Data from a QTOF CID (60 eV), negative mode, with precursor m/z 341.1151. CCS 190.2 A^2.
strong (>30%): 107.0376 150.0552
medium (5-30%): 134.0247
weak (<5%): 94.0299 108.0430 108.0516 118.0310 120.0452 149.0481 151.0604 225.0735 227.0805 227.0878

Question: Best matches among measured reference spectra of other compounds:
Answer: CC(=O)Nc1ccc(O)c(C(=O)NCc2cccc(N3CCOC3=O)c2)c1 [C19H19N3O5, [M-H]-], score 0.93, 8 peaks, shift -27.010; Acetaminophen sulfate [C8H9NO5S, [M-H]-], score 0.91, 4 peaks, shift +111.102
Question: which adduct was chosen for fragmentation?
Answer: [M-H]-
Question: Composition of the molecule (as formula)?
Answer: C18H18N2O5
Question: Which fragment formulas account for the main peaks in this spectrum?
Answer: 150.0552 C8H8NO2-; 134.0247 C7H4NO2-; 107.0376 C6H5NO-
Question: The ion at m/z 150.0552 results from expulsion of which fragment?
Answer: C10H9NO3
Question: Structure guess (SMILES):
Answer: CC(=O)Nc1ccc(OCC(=O)Nc2ccc3c(c2)OCCO3)cc1
Question: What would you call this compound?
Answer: N-(2,3-dihydro-1,4-benzodioxin-6-yl)-2-(4-acetamidophenoxy)acetamide
